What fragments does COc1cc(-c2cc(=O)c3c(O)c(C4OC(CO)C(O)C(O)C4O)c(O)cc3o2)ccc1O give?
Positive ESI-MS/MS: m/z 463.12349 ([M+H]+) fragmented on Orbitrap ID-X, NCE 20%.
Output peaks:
301.07053 51 C16H13O6+
313.07047 600 C17H13O6+
325.07022 30 C18H13O6+
343.08069 999 C18H15O7+
367.08044 815 C20H15O7+
379.08102 47 C21H15O7+
381.09570 27 C21H17O7+
391.08151 69 C22H15O7+
397.09116 623 C21H17O8+
409.09128 371 C22H17O8+
427.10175 525 C22H19O9+
445.11227 476 C22H21O10+
463.12231 228 C22H23O11+
